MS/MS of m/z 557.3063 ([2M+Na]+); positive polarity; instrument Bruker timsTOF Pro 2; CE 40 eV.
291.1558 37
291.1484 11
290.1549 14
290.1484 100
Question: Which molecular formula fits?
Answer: C13H21N3O3
Question: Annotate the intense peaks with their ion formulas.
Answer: 290.1484 C13H21N3NaO3+
